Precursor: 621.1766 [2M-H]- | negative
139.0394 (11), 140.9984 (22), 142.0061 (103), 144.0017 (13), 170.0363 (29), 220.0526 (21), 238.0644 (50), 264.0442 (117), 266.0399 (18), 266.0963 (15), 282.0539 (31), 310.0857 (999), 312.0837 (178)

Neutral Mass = 311.0924
Formula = C15H18ClNO4
Smiles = CCOc1cc(Cl)ccc1NC(=O)C1CCC(C(=O)O)C1
Instrument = Bruker timsTOF Pro 2
Collision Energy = 20/40/60 eV combined
Ccs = 234.5
